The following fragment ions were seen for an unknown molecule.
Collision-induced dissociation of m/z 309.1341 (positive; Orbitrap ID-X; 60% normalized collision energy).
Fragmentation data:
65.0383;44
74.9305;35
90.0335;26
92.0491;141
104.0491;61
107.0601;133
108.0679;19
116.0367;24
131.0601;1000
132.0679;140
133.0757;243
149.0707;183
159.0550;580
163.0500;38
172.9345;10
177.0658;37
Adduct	[M+H]+
Formula	C17H16N4O2
Smiles	CC(=O)Nc1ccc(NC(=O)c2cccc3ncn(C)c23)cc1
